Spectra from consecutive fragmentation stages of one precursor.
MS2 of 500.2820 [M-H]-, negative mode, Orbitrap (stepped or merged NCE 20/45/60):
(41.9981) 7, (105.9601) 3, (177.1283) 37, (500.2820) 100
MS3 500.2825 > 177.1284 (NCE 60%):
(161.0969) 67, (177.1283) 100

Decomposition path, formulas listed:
C29H42NO4S- -(C17H25NO3S)-> C12H17O-
{"formula": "C29H43NO4S", "smiles": "CC(C)c1cc(C(C)C)c(CC(=O)NS(=O)(=O)Oc2c(C(C)C)cccc2C(C)C)c(C(C)C)c1", "name": "Avasimibe"}
